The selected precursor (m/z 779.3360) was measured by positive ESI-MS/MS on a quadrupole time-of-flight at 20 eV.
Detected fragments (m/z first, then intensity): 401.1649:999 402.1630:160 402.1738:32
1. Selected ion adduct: [2M+Na]+
2. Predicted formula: C18H26N4O3S
3. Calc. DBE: 8
